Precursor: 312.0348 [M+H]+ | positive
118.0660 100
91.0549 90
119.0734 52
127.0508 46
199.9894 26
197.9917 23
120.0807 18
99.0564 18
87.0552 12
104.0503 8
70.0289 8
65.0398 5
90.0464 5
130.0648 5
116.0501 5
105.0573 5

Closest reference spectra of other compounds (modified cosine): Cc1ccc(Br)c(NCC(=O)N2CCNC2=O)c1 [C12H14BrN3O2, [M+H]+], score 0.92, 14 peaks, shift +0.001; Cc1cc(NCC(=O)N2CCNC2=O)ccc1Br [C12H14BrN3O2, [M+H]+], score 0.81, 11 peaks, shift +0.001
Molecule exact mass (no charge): 311.0269
Elemental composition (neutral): C12H14BrN3O2
Fragment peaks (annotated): 197.9917 C8H9BrN+, 127.0508 C5H7N2O2+, 120.0807 C8H10N+, 119.0734 C8H9N+, 118.0660 C8H8N+, 99.0564 C4H7N2O+, 91.0549 C7H7+, 87.0552 C3H7N2O+
Determine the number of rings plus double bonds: 7
Proposed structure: Cc1ccc(NCC(=O)N2CCNC2=O)c(Br)c1
MS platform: Bruker timsTOF Pro 2
Energy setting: 60 eV
CCS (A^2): 160.6
